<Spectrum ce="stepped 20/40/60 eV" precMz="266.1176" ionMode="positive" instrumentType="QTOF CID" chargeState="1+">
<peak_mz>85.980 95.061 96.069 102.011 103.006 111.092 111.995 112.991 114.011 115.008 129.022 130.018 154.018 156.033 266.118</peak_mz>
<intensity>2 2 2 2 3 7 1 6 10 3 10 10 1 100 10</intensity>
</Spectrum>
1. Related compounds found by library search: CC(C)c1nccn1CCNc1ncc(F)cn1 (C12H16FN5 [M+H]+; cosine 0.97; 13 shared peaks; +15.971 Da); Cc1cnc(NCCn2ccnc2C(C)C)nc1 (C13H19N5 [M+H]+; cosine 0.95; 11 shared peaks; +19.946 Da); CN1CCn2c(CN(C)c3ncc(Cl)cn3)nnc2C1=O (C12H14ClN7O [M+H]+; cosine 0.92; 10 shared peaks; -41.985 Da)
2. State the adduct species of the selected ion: [M+H]+
3. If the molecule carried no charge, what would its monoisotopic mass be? 265.1094
4. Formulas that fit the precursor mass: C8H17FN5O2P (-0.2 ppm), C12H16ClN5 (+3.4 ppm), C11H20ClNO4 (+8.4 ppm); 20 CHNOPSFCl formulas within 10 ppm
5. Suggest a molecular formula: C12H16ClN5
6. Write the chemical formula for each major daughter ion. 156.033 C6H7ClN3+; 130.018 C4H5ClN3+; 112.991 C4H2ClN2+; 111.092 C6H11N2+
7. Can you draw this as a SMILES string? CC(C)c1nccn1CCNc1ncc(Cl)cn1
8. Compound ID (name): 5-chloro-N-{2-[2-(propan-2-yl)-1H-imidazol-1-yl]ethyl}pyrimidin-2-amine
